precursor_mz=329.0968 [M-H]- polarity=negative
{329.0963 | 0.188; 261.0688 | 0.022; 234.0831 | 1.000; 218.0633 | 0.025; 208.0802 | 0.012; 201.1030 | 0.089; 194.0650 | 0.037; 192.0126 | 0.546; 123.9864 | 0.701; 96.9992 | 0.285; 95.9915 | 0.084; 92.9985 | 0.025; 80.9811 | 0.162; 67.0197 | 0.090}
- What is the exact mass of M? 330.1038
- Candidate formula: C17H18N2O3S
- Label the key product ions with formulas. 234.0831 C12H14N2OS-; 192.0126 C9H6NO2S-; 123.9864 C5H2NOS-
- SMILES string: O=C(Nc1ccc(C(=O)NC(C2CC2)C2CC2)s1)c1ccco1
- Which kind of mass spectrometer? Bruker timsTOF Pro 2
- Collision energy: 40 eV
- Collision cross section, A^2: 187.8
